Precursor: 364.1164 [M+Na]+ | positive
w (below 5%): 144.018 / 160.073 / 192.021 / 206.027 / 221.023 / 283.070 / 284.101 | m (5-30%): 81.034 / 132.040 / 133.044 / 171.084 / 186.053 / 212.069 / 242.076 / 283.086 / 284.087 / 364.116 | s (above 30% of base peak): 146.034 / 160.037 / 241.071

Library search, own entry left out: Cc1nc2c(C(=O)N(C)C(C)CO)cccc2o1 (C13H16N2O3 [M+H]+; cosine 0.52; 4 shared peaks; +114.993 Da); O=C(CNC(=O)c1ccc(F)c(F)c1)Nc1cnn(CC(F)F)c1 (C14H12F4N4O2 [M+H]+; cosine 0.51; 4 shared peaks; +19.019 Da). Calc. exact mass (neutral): 341.1263. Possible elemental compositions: C19H19NO5 (+2.5 ppm), C13H20N5O4P (+5.5 ppm), C12H22ClF2N5S (+5.7 ppm); 57 CHNOPSFCl formulas within 10 ppm. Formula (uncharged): C19H19NO5. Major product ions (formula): 241.071 C12H12NNaO3+, 160.037 C7H7NNaO2+, 146.034 C7H7NaO2+. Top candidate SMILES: COc1ccccc1OCC(=O)N(Cc1ccco1)Cc1ccco1. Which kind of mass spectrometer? Bruker timsTOF Pro 2. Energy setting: 40 eV. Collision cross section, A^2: 188.8.
